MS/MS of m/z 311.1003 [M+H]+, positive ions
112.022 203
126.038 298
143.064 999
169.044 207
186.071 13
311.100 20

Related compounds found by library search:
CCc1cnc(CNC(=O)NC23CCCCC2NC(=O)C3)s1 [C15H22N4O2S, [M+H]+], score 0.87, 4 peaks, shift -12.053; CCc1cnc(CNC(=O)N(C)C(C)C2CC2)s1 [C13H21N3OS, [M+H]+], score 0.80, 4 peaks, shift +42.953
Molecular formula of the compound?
C13H18N4OS2
Which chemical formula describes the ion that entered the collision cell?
C13H19N4OS2+
Give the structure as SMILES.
Cc1nc(CN(C)C(=O)NC(C)c2csc(C)n2)cs1
Instrument:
Bruker timsTOF Pro 2
CE:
20 eV
CCS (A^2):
169.1
